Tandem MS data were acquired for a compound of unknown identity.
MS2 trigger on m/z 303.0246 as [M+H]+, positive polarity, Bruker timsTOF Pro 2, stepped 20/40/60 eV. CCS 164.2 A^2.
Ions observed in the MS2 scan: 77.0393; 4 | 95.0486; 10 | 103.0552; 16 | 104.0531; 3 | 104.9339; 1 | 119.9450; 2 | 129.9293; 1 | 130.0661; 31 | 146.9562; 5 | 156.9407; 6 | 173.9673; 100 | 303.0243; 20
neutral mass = 302.0167
precursor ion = C13H12BrN4+
fragments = 173.9673 C4H5BrN3+; 156.9407 C4H2BrN2+; 130.0661 C9H8N+; 103.0552 C8H7+; 95.0486 C4H5N3+
diagnostic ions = 77.0393 = phenyl
formula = C13H11BrN4
rdbe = 10
groups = aniline nitrogen; nitrile; benzene ring; pyrimidine; aryl bromide
smiles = CC(Nc1ncc(Br)cn1)c1ccc(C#N)cc1
